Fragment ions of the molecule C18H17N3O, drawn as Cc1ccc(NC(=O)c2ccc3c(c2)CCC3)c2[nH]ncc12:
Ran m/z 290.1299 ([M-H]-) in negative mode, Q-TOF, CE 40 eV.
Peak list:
290.131 : 18 C18H16N3O-
272.120 : 17 C18H14N3-
270.104 : 3
172.051 : 100 C9H6N3O-
171.044 : 5
145.065 : 3 C10H9O-
144.057 : 3 C8H6N3-
129.045 : 3 C8H5N2-
Ion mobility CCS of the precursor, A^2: 175.5
